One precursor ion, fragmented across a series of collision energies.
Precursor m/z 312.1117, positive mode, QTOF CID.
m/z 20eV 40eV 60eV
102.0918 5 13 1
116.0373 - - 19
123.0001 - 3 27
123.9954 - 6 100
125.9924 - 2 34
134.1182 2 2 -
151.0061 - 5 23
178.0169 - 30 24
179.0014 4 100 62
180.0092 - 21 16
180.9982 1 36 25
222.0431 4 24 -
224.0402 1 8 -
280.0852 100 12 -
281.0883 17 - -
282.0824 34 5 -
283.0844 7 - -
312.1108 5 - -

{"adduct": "[M+H]+", "fragments": "280.0852 C13H15ClN3O2+; 222.0431 C10H9ClN3O+; 179.0014 C8H4ClN2O+; 178.0169 C8H5ClN3+; 151.0061 C7H4ClN2+; 116.0373 C7H4N2+; 102.0918 C5H12NO+", "formula": "C14H18ClN3O3", "smiles": "c1c(Cl)ccc2[nH]nc(C(=O)N(CCOC)CCOC)c12"}
